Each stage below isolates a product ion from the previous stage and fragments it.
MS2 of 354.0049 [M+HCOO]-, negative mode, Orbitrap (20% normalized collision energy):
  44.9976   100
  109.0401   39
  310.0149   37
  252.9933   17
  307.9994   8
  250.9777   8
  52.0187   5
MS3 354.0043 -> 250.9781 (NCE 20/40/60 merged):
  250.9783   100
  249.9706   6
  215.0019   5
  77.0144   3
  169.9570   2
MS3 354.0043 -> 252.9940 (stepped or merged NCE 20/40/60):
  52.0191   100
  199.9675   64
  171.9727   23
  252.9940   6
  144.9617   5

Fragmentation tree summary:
C14H10Cl2N3O4- -(C3H5NO3)-> C11H5Cl2N2O-
C14H10Cl2N3O4- -(C3H3NO3)-> C11H7Cl2N2O-
FORMULA: C13H9Cl2N3O2
SMILES: Cn1c(=O)c(C#N)cn(Cc2ccc(Cl)c(Cl)c2)c1=O
